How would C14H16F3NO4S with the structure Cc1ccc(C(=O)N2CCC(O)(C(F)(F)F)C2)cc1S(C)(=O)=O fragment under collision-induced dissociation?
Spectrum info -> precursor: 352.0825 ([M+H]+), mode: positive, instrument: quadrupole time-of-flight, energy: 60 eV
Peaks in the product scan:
strong (>30%): 77.039 89.039 [C4H6FO+] 90.047 [C4H7FO+] 91.055 [C7H7+] 94.042 118.042 122.037 137.006 197.028
medium (5-30%): 79.055 92.064 121.065 [C8H9O+] 123.043 [C5H6F3+] 135.998 154.010
